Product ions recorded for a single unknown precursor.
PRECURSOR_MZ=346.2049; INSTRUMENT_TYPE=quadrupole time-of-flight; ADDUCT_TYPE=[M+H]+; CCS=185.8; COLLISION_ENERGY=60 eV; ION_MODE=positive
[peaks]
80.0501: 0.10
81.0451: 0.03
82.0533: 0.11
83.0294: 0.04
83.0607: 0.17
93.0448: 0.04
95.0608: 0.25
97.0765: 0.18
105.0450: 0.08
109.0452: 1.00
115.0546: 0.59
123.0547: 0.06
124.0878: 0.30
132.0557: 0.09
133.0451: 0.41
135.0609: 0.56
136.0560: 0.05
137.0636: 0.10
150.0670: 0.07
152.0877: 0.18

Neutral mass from [M+H]+: 346.2049 - 1.0073 = 345.1976 Da.
Candidate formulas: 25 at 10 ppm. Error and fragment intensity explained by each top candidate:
C15H25F2N5O2 0.0 ppm, 75%
C16H29FN3O2P -1.5 ppm, 74%
C18H24FN5O +3.3 ppm, 100%
C15H28FN5OS -6.5 ppm, 75%
C18H24FN5O is favoured by the fragmentation data (+3.3 ppm; RDBE 9).
Major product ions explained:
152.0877 C9H11FN+, loss of C9H14N4O
135.0609 C9H8F+, loss of C9H17N5O
133.0451 C9H6F+, loss of C9H19N5O
115.0546 C9H7+, loss of C9H18FN5O
109.0452 C7H6F+, loss of C11H19N5O; fluorobenzyl
97.0765 C5H9N2+, loss of C13H16FN3O
95.0608 C5H7N2+, loss of C13H18FN3O
83.0607 C4H7N2+, loss of C14H18FN3O
82.0533 C4H6N2+, loss of C14H19FN3O
Substructure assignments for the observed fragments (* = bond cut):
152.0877 *NC1CC1c1cccc(F)c1
135.0609 *C1CC1c1cccc(F)c1
133.0451 *C1CC1c1cccc(F)c1
115.0546 *c1cccc(C2CC2*)c1
Pretty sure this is c1c(C(CNC(=O)NC2CC2c2cccc(F)c2)N(C)C)cnn1C - formula checks out as C18H24FN5O.
